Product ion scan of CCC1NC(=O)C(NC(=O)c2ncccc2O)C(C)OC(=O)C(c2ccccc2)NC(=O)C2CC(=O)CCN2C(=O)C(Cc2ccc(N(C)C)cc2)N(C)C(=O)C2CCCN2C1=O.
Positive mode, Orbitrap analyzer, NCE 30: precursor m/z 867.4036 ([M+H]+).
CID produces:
70.0650 7 C4H8N+
134.0963 100 C9H12N+
148.1119 4
177.1386 7
205.0608 40
205.1335 5
274.1915 8
277.1183 7
290.1137 38
374.1702 8
481.1703 12
538.2274 4
